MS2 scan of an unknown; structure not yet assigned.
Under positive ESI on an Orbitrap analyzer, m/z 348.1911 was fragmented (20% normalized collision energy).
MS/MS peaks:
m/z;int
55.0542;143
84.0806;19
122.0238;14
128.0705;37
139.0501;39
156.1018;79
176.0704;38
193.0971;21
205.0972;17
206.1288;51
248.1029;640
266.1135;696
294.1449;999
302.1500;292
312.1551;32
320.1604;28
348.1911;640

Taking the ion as [M+H]+, the neutral mass is 348.1911 - 1.0073 = 347.1838 Da.
My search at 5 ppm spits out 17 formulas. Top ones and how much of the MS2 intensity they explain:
C16H27F2N3OS -1.3 ppm, 91%
C18H25N3O4 -2.0 ppm, 99%
C9H27FN7O4P -2.3 ppm, 94%
C11H25N9O2S -3.9 ppm, 77%
Formula C18H25N3O4 matches the most product ion signal (-2.0 ppm, 8 rings plus double bonds).
Peak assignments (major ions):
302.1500 C16H20N3O3+, loss of ethanol (C2H6O)
294.1449 C14H20N3O4+, loss of C4H6
266.1135 C12H16N3O4+, loss of C6H10
248.1029 C12H14N3O3+, loss of C6H12O
206.1288 C11H16N3O+, loss of C7H10O3
176.0704 C10H10NO2+, loss of C8H16N2O2
156.1018 C8H14NO2+, loss of C10H12N2O2
139.0501 C6H7N2O2+, loss of C12H19NO2
55.0542 C4H7+, loss of C14H19N3O4
For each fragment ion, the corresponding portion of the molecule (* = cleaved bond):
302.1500 *C(=O)N1CCC(NC(=O)c2ccnc(OCC3CC3)c2)CC1
294.1449 *Oc1cc(C(=O)NC2CCN(C(=O)OCC)CC2)ccn1
266.1135 *OC(=O)N1CCC(NC(=O)c2ccnc(O*)c2)CC1
206.1288 *c1cc(C(=O)NC2CCN(*)CC2)ccn1
The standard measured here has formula C18H25N3O4 and structure c1c(C(=O)NC2CCN(C(=O)OCC)CC2)ccnc1OCC1CC1.
